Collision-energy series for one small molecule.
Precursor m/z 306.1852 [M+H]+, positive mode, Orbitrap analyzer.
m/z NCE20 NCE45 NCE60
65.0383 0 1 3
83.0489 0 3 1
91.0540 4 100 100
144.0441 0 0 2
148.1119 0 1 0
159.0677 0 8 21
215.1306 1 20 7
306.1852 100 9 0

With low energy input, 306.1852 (C21H24NO+) is the prominent product ion; with high energy input, 91.0540 (C7H7+) is.
Can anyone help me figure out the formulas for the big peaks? 215.1306 C14H17NO+, 159.0677 C10H9NO+, 91.0540 C7H7+
Formula: C21H23NO
Structure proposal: c1ccc(CN(C2=CC(=O)CC(C)(C)C2)c2ccccc2)cc1
What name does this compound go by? 3-(benzylanilino)-5,5-dimethyl-2-cyclohexen-1-one
